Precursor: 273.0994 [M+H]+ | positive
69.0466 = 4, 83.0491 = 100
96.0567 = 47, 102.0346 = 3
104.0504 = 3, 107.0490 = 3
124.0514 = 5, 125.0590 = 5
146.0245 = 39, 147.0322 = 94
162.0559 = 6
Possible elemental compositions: C8H15F3N4OS (+0.9 ppm), C11H17N2O4P (-1.7 ppm), C13H12N4O3 (+4.3 ppm); 31 CHNOPSFCl formulas within 10 ppm. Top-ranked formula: C13H12N4O3. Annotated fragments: 162.0559 C9H8NO2+; 146.0245 C8H4NO2+; 125.0590 C7H9O2+; 124.0514 C5H6N3O+; 96.0567 C4H6N3+; 69.0466 C3H5N2+. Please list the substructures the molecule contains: amide; methoxy; nitrile; benzene ring; pyrazole. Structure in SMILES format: COc1cc(C#N)ccc1OCC(=O)Nc1cc[nH]n1. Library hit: 2-(4-cyano-2-methoxyphenoxy)-N-(1H-pyrazol-3-yl)acetamide. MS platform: Bruker timsTOF Pro 2. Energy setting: 40 eV.
